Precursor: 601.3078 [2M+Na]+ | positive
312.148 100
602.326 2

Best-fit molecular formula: C16H20FN3O. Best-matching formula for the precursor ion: C32H40F2N6NaO2+. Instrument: Bruker timsTOF Pro 2. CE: 20 eV. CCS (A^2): 251.2.
